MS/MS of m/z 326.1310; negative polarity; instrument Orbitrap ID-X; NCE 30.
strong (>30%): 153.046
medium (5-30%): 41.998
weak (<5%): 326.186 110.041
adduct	[M-H]-
formula	C18H18FN3O2
diagnostic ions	41.998 = cyanate
smiles	NC(=O)c1cc(NC(=O)NC2(Cc3ccccc3)CC2)ccc1F
